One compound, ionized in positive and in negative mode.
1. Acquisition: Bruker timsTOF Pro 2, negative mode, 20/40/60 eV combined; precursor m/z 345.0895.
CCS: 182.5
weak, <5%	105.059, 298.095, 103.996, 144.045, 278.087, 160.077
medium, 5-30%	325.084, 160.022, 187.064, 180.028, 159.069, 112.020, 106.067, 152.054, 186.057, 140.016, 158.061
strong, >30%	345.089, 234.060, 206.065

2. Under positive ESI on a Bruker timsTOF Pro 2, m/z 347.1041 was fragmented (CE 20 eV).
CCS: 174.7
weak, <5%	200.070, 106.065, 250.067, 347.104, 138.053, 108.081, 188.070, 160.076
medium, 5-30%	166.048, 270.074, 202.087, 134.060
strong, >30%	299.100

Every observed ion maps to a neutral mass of 346.0968 from 345.0895 as [M-H]-; 346.0968 from 347.1041 as [M+H]+.
formula	C15H17F3N2O2S
fragments	from the [M+H]+ precursor, 299.100 C14H14F3N2O2+; 270.074 C13H11F3NO2+; 202.087 C12H12NO2+; 166.048 C6H7F3NO+; 134.060 C8H8NO+
smiles	C(N1CC(C(=O)Nc2cccc(CSC)c2)CC1=O)C(F)(F)F
